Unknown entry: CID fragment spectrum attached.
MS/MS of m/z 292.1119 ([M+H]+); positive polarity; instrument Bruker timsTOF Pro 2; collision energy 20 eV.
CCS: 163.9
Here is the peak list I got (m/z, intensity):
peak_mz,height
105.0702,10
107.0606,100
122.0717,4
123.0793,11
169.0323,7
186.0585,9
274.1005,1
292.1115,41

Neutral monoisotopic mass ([M+H]+): 292.1119 - 1.0073 = 291.1046 Da
Formula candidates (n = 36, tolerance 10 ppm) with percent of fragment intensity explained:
C14H17N3O2S +1.6 ppm, 100%
C9H12F3N7O -3.2 ppm, 100%
C11H15F2N3O4 +5.4 ppm, 100%
C14H14FN3O3 +9.3 ppm, 100%
C14H17N3O2S or C9H12F3N7O? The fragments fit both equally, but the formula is C14H17N3O2S (+1.6 ppm, RDBE 8).
Consistent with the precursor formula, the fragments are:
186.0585 C8H12NO2S+, loss of C6H6N2
169.0323 C8H9O2S+, loss of C6H9N3
122.0717 C6H8N3+, loss of C8H10O2S
107.0606 C6H7N2+, loss of C8H11NO2S
105.0702 C8H9+, loss of C6H9N3O2S
Final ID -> c1(CC)ccccc1S(=O)(=O)NC(C)c1cnccn1 | C14H17N3O2S
